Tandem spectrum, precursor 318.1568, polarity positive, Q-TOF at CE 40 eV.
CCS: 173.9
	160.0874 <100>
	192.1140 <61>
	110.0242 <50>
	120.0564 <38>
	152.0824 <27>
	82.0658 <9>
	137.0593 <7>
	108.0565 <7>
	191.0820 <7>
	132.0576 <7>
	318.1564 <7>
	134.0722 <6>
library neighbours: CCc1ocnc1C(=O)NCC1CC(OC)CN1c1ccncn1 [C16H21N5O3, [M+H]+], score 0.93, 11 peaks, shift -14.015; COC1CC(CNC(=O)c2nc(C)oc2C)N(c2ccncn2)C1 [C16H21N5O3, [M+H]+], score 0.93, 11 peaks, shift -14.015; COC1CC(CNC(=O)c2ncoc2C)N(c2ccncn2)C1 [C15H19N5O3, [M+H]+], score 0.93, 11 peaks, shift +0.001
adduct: [M+H]+
candidate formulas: C15H19N5O3 (+2.3 ppm), C11H24FNO8 (+2.9 ppm), C10H25F2N5S2 (-7.6 ppm), C10H17F2N9O (-9.1 ppm); 31 CHNOPSFCl formulas within 10 ppm
formula: C15H19N5O3
fragments: 192.1140 C10H14N3O+; 160.0874 C9H10N3+; 110.0242 C5H4NO2+
smiles: c1nccc(N2CC(OC)CC2CNC(=O)c2coc(C)n2)n1
